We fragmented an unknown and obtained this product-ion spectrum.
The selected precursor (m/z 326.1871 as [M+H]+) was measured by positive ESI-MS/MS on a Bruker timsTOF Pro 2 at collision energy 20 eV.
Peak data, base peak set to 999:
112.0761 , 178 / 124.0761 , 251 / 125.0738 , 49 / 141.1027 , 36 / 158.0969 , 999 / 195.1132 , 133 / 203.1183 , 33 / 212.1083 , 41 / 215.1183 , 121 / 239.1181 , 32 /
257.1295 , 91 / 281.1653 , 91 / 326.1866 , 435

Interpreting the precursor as [M+H]+ gives M = 326.1871 - 1.0073, i.e. 325.1798 Da.
There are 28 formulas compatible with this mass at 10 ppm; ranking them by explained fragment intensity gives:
C19H23N3O2 +2.4 ppm, 98%
C9H21F2N9O2 +3.7 ppm, 98%
C12H20FN9O +7.2 ppm, 93%
C10H25FN7O2P +2.1 ppm, 90%
Tie-break: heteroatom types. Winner C19H23N3O2 (+2.4 ppm, RDBE 10); runner-up C9H21F2N9O2 needs more element kinds.
Annotated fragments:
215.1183 C13H15N2O+, loss of C6H9NO
203.1183 C12H15N2O+, loss of C7H9NO
195.1132 C10H15N2O2+, loss of C9H9N
158.0969 C11H12N+, loss of C8H12N2O2
141.1027 C7H13N2O+, loss of C12H11NO
124.0761 C7H10NO+, loss of C12H14N2O
112.0761 C6H10NO+, loss of C13H14N2O
Best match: 2-(1-methyl-1H-indol-3-yl)-N-[(2-propyl-1,3-oxazol-5-yl)methyl]propanamide (C19H23N3O2), SMILES c1ccc2c(c1)c(C(C)C(=O)NCc1cnc(CCC)o1)cn2C
